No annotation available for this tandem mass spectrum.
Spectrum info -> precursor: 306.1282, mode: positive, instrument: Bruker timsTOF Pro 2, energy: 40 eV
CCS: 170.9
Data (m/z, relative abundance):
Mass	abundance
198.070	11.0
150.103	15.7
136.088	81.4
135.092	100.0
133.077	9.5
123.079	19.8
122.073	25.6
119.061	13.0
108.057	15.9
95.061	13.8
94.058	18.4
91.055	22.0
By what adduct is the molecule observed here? [M+H]+. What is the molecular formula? C15H19N3O2S. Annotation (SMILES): Cn1cc2c(n1)CCCC2NS(=O)(=O)Cc1ccccc1.
